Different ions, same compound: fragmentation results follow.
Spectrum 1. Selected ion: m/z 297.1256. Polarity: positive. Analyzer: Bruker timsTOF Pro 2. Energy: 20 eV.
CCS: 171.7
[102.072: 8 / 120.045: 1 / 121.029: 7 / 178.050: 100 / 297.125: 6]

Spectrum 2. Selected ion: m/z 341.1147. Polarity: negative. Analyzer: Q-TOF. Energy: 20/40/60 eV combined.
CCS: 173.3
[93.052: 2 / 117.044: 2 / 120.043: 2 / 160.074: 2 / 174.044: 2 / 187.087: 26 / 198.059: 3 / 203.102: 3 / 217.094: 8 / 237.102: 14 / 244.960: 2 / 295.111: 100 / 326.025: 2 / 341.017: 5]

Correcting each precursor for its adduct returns 296.1183 from 297.1256 as [M+H]+; 296.1165 from 341.1147 as [M+HCOO]-.
Elemental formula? C14H17FN2O4
Annotate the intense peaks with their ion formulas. from the [M+H]+ precursor, 102.072 C5H9FN+
Molecular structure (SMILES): NC(=O)COc1ccc(C(=O)N2CC(F)CC2CO)cc1
